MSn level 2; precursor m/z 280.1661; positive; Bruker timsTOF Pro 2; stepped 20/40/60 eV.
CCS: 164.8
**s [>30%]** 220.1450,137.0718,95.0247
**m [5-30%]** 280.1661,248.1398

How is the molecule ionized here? [M+H]+. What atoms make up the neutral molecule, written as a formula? C14H21N3O3. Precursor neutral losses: CH4O (methanol) to 248.1398. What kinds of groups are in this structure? ester; amide; methoxy; piperidine; pyrazole. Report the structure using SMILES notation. COC(=O)C1CCCCN1C(=O)c1ccn(C(C)C)n1. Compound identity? methyl 1-[1-(propan-2-yl)-1H-pyrazole-3-carbonyl]piperidine-2-carboxylate.
